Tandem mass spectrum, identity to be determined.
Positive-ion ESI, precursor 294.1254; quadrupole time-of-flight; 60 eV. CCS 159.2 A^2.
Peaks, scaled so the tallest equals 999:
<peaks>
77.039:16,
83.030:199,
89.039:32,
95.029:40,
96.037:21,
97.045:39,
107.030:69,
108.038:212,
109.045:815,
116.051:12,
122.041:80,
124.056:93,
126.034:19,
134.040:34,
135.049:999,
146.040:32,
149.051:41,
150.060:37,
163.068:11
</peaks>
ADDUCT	[M+H]+
NEUTRAL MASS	293.1176
PRECURSOR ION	C14H17FN3O3+
FRAGMENTS	109.045 C7H6F+, 108.038 C7H5F+, 107.030 C7H4F+
DIAGNOSTIC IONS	109.045 = fluorobenzyl
FORMULA	C14H16FN3O3
RDBE	8
GROUPS	amide, benzene ring, aryl fluoride
SMILES	CCCNC(=O)Cn1c(Cc2ccc(F)cc2)noc1=O
